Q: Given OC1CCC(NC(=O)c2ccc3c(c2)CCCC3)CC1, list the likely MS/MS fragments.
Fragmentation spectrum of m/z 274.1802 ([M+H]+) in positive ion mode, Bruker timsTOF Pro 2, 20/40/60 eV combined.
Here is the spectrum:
> 30 %: [274.181 176.108 91.055]
5–30 %: [159.081 133.102 131.086 81.070 79.054]
≤ 5 %: [256.169 158.097 129.070 116.062 77.039]
CCS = 173.6
